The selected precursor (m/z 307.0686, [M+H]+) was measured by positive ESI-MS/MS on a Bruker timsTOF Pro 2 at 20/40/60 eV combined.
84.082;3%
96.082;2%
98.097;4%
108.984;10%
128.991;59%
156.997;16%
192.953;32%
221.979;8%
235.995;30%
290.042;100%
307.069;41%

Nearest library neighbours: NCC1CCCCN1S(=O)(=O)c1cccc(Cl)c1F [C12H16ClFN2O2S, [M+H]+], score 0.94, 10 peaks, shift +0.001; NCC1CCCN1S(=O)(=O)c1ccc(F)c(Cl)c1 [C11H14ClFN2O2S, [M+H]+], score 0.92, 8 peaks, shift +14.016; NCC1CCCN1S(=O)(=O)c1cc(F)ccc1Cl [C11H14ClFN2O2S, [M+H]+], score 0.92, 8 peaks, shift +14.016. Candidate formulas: C10H10ClF3N6 (+1.9 ppm), C12H16ClFN2O2S (+2.7 ppm), C7H12Cl2N10 (-3.3 ppm), C10H12F6N2S (-4.0 ppm), C11H11N6O3P (-5.6 ppm); 76 CHNOPSFCl formulas within 10 ppm. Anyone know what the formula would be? C12H16ClFN2O2S. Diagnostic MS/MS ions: 84.082 = tetrahydropyridinium (piperidine type). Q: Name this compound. 1-[1-(3-chloro-4-fluorobenzenesulfonyl)piperidin-2-yl]methanamine. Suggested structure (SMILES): NCC1CCCCN1S(=O)(=O)c1ccc(F)c(Cl)c1.
